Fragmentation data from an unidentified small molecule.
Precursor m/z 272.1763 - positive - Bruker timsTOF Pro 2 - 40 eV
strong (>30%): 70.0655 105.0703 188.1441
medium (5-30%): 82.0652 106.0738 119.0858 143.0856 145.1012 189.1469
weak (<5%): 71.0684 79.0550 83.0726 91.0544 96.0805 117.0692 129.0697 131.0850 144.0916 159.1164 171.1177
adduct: [M+H]+
formula: C16H21N3O
name: 2-methyl-5-({2-[(4-methylphenyl)methyl]pyrrolidin-1-yl}methyl)-1,3,4-oxadiazole
smiles: Cc1ccc(CC2CCCN2Cc2nnc(C)o2)cc1
